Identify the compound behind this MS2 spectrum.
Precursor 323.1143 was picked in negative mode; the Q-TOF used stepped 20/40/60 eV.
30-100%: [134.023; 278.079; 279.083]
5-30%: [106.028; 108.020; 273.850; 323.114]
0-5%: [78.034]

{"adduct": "[M-H]-", "neutral_mass": "324.1222", "precursor_ion": "C17H15N4O3-", "fragments": "134.023 C7H4NO2-", "formula": "C17H16N4O3", "rdbe": "12", "groups": "amide; alcohol; benzene ring", "smiles": "O=C(Nc1ccc(OCCO)cc1)c1ccc(-n2cnnc2)cc1"}
